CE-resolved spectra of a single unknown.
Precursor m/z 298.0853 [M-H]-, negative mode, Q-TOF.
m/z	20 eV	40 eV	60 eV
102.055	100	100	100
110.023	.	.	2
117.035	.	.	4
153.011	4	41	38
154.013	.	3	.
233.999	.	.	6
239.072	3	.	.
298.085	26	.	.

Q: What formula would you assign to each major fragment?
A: 153.011 C8H6ClO-; 102.055 C4H8NO2-
Q: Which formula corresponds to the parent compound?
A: C14H18ClNO4
Q: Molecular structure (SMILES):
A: COc1ccc(CCC(=O)N(C)C(C)C(=O)O)cc1Cl
